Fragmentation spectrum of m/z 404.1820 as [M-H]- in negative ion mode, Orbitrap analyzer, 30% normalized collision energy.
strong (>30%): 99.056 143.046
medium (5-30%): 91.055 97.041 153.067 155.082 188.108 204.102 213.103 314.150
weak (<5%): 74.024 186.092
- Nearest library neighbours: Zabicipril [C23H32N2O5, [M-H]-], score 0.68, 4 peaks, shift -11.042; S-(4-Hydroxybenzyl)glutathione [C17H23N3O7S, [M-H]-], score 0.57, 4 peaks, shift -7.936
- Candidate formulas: C19H22F3N7 (+1.0 ppm), C18H29F2N3O3S (-1.2 ppm), C21H28FN3O2S (+1.6 ppm), C20H27N3O6 (-1.8 ppm); 49 CHNOPSFCl formulas within 5 ppm
- What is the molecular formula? C20H27N3O6
- Annotated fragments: 204.102 C12H14NO2-, 153.067 C7H9N2O2-, 143.046 C5H7N2O3-, 99.056 C4H7N2O-, 91.055 C7H7-
- What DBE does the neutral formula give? 9
- Identified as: imidapril
- Molecular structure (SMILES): CCOC(=O)C(CCc1ccccc1)NC(C)C(=O)N1C(=O)N(C)CC1C(=O)O
